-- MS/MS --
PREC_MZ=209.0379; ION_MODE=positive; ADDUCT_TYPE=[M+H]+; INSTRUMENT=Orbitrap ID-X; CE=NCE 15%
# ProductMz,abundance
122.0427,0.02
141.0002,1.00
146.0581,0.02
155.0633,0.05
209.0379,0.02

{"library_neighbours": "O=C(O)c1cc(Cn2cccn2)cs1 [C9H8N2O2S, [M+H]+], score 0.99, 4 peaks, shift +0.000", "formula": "C9H8N2O2S", "smiles": "c1(Cn2cccn2)ccc(C(=O)O)s1"}
